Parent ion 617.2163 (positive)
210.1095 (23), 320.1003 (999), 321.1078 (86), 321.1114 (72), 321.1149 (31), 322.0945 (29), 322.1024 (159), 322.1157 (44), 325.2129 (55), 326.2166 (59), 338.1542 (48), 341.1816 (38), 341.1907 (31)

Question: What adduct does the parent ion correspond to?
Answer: [2M+Na]+
Question: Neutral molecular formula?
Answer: C15H20ClNO3
Question: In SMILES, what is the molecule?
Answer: COCC1CCN1C(=O)c1ccc(OC(C)C)cc1Cl
Question: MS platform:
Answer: Bruker timsTOF Pro 2
Question: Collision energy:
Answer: 60 eV
Question: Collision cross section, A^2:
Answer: 259.6
